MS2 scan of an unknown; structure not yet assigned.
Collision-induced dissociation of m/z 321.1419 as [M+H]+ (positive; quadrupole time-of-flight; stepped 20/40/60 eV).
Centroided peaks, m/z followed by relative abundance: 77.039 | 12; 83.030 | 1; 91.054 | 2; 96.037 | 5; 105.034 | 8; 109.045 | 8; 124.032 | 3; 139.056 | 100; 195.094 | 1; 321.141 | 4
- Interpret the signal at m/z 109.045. C7H6F+
- Which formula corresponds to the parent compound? C17H18F2N2O2
- What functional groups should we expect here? methoxy; urea; benzene ring; aryl fluoride
- Suggested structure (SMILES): COc1ccc(CN(C)C(=O)NCc2ccc(F)cc2)cc1F
- Which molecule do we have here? 3-[(3-fluoro-4-methoxyphenyl)methyl]-1-[(4-fluorophenyl)methyl]-3-methylurea
